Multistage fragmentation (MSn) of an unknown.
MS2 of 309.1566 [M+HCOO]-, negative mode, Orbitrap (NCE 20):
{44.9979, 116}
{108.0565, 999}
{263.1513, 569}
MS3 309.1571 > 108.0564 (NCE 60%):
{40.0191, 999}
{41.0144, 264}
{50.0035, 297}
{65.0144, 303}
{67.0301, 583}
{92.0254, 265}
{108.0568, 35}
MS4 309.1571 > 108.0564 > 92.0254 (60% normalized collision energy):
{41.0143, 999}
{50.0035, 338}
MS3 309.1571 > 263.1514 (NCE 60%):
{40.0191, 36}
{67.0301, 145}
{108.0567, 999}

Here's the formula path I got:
C14H21N4O4- -(C9H15NO4)-> C5H6N3- -(CH4)-> C4H2N3-
C14H21N4O4- -(CH2O2)-> C13H19N4O2-
- Which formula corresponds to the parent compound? C13H20N4O2
- In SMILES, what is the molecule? C1CC(C(C)NC(=O)Nc2ccnc(C)n2)CCO1
- What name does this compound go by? 3-(2-methylpyrimidin-4-yl)-1-[1-(oxan-4-yl)ethyl]urea
